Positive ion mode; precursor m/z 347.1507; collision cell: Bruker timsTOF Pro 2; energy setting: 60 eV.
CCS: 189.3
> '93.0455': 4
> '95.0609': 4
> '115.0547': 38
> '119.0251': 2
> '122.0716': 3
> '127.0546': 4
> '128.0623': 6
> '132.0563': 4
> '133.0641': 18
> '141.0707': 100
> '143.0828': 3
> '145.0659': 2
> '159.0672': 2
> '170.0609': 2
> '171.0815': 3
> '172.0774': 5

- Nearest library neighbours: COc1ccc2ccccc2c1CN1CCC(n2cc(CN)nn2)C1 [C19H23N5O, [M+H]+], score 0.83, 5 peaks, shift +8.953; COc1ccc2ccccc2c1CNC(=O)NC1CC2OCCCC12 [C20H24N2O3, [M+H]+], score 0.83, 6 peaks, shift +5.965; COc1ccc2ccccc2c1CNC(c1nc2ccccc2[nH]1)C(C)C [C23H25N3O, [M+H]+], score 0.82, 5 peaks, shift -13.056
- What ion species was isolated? [M+H]+
- What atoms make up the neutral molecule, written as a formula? C20H18N4O2
- Annotate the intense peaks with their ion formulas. 172.0774 C11H10NO+; 141.0707 C11H9+; 132.0563 C7H6N3+; 128.0623 C10H8+; 127.0546 C10H7+; 115.0547 C9H7+
- Key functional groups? amide, methoxy, benzene ring, pyridine
- Translate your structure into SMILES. n12cc(C(=O)NCc3c(OC)ccc4ccccc34)ccc1nnc2C
- What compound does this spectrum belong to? N-[(2-methoxynaphthalen-1-yl)methyl]-3-methyl-[1,2,4]triazolo[4,3-a]pyridine-6-carboxamide
